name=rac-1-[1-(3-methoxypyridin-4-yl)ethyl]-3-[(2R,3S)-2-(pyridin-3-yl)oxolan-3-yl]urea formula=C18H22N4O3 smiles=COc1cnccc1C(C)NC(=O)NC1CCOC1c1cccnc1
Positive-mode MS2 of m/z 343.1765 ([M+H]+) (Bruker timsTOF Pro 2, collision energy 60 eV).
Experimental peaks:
(93.058,30)
(94.065,27)
(106.065,100)
(108.045,35)
(110.061,41)
(118.065,26)
(148.076,36)
(191.082,28)
Collision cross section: 173.7
